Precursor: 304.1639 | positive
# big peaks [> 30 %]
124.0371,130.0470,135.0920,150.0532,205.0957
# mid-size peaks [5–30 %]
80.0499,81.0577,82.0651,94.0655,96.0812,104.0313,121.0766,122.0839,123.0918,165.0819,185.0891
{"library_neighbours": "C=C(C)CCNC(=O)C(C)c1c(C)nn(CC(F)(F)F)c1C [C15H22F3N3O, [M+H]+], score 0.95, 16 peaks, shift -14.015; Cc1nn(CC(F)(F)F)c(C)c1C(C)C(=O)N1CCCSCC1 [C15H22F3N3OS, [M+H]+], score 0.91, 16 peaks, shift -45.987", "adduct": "[M+H]+", "formula": "C14H20F3N3O", "groups": "amide, pyrazole, trifluoromethyl", "smiles": "C=CC(C)NC(=O)C(C)c1c(C)nn(CC(F)(F)F)c1C", "instrument": "Bruker timsTOF Pro 2", "collision_energy": "60 eV", "ccs": "170.2"}
